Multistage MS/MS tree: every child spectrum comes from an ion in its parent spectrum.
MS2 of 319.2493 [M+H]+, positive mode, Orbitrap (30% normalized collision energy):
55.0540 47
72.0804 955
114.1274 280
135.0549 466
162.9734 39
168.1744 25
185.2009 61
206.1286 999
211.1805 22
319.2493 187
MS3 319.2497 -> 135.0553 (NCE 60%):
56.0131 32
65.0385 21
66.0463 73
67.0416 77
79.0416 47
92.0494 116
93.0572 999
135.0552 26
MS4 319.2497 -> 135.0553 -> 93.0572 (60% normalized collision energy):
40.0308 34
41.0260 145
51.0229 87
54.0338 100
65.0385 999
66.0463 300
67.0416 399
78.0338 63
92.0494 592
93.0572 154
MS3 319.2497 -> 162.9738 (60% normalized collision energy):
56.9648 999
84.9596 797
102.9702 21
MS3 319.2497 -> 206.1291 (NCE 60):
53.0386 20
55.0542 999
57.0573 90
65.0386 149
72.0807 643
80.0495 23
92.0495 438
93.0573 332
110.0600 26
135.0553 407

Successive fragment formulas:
C18H31N4O+ -(C11H24N2)-> C7H7N2O+ -(CNO)-> C6H7N+
C18H31N4O+ -(C7H15N)-> C11H16N3O+
What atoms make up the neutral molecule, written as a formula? C18H30N4O
Propose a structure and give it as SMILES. CC1CC(C)CN(C(C)(C)CNC(=O)NCc2cccnc2)C1
